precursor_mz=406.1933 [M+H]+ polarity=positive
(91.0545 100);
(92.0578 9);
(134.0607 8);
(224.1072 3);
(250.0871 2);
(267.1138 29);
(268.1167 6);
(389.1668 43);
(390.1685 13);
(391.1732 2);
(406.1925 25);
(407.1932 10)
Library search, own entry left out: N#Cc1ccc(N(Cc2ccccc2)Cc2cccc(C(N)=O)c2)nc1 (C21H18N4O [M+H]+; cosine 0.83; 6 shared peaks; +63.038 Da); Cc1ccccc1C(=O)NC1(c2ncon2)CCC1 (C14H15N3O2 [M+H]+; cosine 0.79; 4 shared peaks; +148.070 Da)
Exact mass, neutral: 405.1853
Formula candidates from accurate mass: C17H24FN9S (+0.2 ppm), C24H24FN3O2 (+1.9 ppm), C16H34ClF2N3S2 (+2.3 ppm), C13H26F3N5O6 (+6.2 ppm); 104 CHNOPSFCl formulas within 10 ppm
Molecular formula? C24H24FN3O2
Which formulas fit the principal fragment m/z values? 389.1668 C24H22FN2O2+, 267.1138 C16H15N2O2+, 224.1072 C15H14NO+, 91.0545 C7H7+
Which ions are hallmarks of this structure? 91.0545 = benzyl/tropylium
Which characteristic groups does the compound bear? amide, urea, benzene ring, aryl fluoride
Putative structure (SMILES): NC(=O)c1cccc(CN(Cc2ccccc2)C(=O)NCCc2ccc(F)cc2)c1
Instrument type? Bruker timsTOF Pro 2
Which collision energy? 20 eV
Collision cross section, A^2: 190.0
